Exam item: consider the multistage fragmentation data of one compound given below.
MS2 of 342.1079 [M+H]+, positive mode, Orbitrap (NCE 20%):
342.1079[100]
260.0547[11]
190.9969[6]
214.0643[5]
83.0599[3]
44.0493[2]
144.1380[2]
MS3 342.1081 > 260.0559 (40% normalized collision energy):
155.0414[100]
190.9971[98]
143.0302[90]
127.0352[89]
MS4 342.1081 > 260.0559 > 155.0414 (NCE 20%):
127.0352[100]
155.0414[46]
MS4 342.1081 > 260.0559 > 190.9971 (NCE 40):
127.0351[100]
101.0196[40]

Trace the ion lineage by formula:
C15H18F2N3O2S+ -(C4H6N2)-> C11H12F2NO2S+ -(C4H7N)-> C7H5F2O2S+
Suggest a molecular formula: C15H17F2N3O2S
What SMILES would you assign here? c1c(C)c(F)cc(S(=O)(=O)N2CCC(n3cc(C)cn3)C2)c1F
